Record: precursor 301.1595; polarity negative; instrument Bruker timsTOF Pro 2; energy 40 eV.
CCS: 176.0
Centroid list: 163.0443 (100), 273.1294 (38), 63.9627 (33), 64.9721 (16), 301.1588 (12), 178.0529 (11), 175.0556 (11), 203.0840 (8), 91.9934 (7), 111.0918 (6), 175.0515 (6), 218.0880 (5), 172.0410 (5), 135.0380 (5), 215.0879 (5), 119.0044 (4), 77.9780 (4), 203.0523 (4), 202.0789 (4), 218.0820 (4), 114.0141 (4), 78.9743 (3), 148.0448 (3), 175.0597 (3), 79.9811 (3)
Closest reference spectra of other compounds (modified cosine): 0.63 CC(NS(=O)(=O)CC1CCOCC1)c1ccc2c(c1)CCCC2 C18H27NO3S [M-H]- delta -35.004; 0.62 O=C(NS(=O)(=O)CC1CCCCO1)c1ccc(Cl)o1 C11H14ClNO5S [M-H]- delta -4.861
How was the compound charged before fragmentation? [M-H]-
Proposed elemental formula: C14H26N2O3S
Give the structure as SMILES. CC1CN(C2CC2)CC1NS(=O)(=O)CC1CCOCC1
